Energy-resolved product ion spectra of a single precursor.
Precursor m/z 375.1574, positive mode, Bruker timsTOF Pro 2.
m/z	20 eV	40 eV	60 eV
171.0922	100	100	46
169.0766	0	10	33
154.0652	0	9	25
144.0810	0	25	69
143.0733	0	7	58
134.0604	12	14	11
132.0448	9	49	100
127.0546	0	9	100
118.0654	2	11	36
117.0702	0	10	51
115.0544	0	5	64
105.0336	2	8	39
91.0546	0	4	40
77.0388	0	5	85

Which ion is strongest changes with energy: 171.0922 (C11H11N2+) at the low end, 132.0448 (C8H6NO+) at the high end.
Adduct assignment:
[M+H]+
Which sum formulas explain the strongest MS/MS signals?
171.0922 C11H11N2+; 169.0766 C11H9N2+; 154.0652 C11H8N+; 144.0810 C10H10N+; 143.0733 C10H9N+; 134.0604 C8H8NO+; 132.0448 C8H6NO+; 118.0654 C8H8N+
Identify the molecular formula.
C20H18N6O2
Which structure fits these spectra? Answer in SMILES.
O=C(Cn1nnc2ccccc2c1=O)NCc1ccccc1Cn1cccn1
